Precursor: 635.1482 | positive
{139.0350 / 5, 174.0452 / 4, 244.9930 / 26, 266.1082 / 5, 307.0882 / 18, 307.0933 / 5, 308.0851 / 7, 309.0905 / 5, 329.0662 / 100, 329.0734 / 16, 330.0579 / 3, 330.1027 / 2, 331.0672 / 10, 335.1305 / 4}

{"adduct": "[2M+Na]+", "formula": "C13H14N4O3S", "instrument": "Bruker timsTOF Pro 2", "collision_energy": "40 eV", "ccs": "243.9"}
